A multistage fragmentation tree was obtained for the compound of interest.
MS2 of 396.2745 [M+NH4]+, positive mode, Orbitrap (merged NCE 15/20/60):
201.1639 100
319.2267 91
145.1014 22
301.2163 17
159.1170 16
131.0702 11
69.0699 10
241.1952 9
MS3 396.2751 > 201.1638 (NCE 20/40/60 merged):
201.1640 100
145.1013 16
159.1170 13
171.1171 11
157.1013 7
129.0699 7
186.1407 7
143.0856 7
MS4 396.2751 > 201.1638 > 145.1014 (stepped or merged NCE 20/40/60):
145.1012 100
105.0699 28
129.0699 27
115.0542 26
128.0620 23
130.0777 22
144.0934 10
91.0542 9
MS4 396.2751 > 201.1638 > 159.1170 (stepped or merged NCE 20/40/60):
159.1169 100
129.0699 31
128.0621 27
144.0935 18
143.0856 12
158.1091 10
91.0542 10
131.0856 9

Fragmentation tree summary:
C22H38NO5+ -(C7H17NO5)-> C15H21+ -(C4H8)-> C11H13+
C22H38NO5+ -(C7H17NO5)-> C15H21+ -(C3H6)-> C12H15+
1. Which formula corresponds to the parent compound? C22H34O5
2. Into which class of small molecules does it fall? Lipids and lipid-like molecules > Prenol lipids > Diterpenoids
3. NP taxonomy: Terpenoids / Diterpenoids
4. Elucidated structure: CC(=O)OCC1=CCC2C(C)(C)CCCC2(C)C12CCC(C)(CC(=O)O)O2
5. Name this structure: 17-Acetoxygrindelic acid
